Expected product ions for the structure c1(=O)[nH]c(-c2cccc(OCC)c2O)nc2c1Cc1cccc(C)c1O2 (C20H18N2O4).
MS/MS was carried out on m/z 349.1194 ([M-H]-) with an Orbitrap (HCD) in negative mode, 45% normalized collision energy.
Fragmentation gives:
mz,rel_int
134.0237,38
178.0432,4
292.0839,14
320.0788,100
